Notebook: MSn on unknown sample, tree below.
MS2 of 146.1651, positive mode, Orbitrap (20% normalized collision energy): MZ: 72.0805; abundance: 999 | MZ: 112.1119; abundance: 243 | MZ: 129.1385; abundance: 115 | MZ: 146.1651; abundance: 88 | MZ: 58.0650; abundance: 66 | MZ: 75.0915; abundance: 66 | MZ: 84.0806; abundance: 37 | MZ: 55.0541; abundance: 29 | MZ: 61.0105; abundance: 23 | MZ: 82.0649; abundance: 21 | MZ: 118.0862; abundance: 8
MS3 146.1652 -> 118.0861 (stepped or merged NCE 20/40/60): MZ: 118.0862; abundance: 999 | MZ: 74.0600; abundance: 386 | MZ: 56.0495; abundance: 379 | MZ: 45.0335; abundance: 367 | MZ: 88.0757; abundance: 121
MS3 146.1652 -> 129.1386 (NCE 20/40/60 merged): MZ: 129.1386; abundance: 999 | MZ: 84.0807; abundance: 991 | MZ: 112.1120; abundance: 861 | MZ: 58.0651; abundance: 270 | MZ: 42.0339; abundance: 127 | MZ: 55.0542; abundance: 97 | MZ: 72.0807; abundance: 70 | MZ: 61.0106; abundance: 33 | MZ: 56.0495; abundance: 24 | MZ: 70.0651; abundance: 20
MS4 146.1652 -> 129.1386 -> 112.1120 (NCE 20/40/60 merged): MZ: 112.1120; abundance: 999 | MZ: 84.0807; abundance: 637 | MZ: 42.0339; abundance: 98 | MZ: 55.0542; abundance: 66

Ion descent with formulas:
C7H20N3+ -(H3N)-> C7H17N2+ -(H3N)-> C7H14N+
1. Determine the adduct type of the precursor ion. [M+H]+
2. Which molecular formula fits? C7H19N3
3. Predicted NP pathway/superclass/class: Alkaloids > Ornithine alkaloids > Polyamines
4. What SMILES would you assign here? NCCCCNCCCN
5. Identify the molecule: spermidine
6. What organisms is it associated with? Vicia faba, Nicotiana tabacum, Senecio vulgaris, Nicotiana alata and others
